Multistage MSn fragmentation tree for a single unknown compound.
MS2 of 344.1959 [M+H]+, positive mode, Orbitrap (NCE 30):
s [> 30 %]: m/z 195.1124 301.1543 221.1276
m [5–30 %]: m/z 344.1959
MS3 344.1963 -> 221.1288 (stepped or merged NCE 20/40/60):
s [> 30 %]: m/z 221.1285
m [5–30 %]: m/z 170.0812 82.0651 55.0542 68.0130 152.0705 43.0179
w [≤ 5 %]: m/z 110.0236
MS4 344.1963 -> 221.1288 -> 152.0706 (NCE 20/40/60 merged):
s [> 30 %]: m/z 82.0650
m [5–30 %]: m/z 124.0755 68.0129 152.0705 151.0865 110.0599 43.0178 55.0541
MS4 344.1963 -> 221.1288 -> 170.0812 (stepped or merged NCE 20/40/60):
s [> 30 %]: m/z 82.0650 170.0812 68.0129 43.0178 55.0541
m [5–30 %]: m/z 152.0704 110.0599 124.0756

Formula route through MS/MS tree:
C19H26N3O3+ -(C7H9NO)-> C12H17N2O2+ -(C4H7N)-> C8H10NO2+
Composition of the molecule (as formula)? C19H25N3O3
Structure, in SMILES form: COc1ccccc1N1CCN(C(=O)c2nc(C(C)C)oc2C)CC1
Any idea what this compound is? 1-(2-METHOXYPHENYL)-4-[5-METHYL-2-(PROPAN-2-YL)-1,3-OXAZOLE-4-CARBONYL]PIPERAZINE
